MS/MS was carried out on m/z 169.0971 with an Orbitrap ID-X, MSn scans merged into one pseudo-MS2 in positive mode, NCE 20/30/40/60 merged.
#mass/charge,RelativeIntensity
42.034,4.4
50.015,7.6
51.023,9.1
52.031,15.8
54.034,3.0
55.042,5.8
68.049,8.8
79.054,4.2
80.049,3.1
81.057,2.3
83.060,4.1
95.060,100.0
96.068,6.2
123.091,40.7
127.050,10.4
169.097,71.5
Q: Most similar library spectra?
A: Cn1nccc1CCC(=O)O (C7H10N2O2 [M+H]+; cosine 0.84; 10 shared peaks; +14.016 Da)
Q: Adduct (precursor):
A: [M+H]+
Q: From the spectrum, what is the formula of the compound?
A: C8H12N2O2
Q: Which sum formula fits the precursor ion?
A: C8H13N2O2+
Q: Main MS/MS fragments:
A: 123.091 C7H11N2+, 96.068 C5H8N2+, 95.060 C5H7N2+, 83.060 C4H7N2+, 80.049 C5H6N+, 52.031 C4H4+, 51.023 C4H3+, 50.015 C4H2+
Q: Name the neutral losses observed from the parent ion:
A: CH2O2 (formic acid (or H2O + CO)) to 123.091
Q: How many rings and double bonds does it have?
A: 4
Q: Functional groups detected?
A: carboxylic acid; pyrazole
Q: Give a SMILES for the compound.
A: CC(Cc1ccnn1C)C(=O)O
